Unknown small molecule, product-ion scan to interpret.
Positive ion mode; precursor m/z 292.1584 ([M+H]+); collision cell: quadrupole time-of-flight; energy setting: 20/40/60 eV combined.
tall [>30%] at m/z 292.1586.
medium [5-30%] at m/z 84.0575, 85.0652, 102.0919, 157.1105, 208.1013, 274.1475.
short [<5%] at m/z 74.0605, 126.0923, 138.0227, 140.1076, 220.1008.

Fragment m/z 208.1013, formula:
C8H18NO3S+
Seeing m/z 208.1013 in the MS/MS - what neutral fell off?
C5H8O
What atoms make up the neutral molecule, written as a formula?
C13H25NO4S
double_bond_equivalents:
2
What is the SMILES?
CC(C(=O)NCC1CCCO1)S(=O)(=O)CC(C)(C)C
